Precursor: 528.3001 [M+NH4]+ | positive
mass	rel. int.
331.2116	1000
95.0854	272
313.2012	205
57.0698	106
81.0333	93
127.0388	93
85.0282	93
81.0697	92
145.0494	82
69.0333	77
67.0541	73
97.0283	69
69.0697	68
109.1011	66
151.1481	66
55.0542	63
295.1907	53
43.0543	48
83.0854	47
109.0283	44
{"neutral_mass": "510.2676", "formula": "C23H42O12", "precursor_ion": "C23H46NO12+", "fragments": "331.2116 C17H31O6+, 313.2012 C17H29O5+, 127.0388 C6H7O3+, 95.0854 C7H11+, 85.0282 C4H5O2+, 81.0697 C6H9+, 81.0333 C5H5O+, 57.0698 C4H9+", "diagnostic_ions": "57.0698 = butyl cation", "class": "Lipids and lipid-like molecules / Saccharolipids", "smiles": "CC(C)CCCCCCCC(=O)OCC1OC(OC2OC(CO)C(O)C(O)C2O)C(O)C(O)C1O", "instrument": "Orbitrap ID-X, MSn scans merged into one pseudo-MS2", "collision_energy": "merged NCE 15/20/40/60"}
